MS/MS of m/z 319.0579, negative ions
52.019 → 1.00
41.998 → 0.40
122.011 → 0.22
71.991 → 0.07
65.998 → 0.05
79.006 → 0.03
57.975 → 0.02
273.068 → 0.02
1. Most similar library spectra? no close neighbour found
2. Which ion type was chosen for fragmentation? [M-H]-
3. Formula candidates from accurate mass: C15H16N2O2S2 (-0.4 ppm), C10H9ClN10O (+0.8 ppm), C9H13ClF4N4O2 (-3.6 ppm); 47 CHNOPSFCl formulas within 5 ppm
4. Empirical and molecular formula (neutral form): C15H16N2O2S2
5. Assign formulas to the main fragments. 65.998 C3NO-; 52.019 C3H2N-; 41.998 CNO-
6. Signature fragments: 41.998 = cyanate
7. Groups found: amide, thioether, thiophene
8. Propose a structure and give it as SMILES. O=C(Nc1onc2c1CSC2)C1(c2cccs2)CCCC1
9. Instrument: Orbitrap ID-X
10. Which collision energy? NCE 60
